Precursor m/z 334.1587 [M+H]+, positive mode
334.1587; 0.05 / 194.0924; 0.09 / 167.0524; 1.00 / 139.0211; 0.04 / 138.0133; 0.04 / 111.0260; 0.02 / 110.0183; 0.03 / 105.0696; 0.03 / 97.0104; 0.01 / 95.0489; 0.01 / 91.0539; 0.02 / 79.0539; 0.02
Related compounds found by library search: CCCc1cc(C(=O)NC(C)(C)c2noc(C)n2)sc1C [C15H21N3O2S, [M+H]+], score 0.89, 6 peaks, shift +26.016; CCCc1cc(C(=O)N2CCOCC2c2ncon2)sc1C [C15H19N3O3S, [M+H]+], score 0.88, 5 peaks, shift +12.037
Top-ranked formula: C17H23N3O2S
Annotate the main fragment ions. 194.0924 C9H12N3O2+, 167.0524 C9H11OS+, 138.0133 C7H6OS+
Deduced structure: CCCc1cc(C(=O)N2CCCC(c3nc(C)no3)C2)sc1C
Instrument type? Orbitrap ID-X
Energy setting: stepped or merged NCE 20/30/60
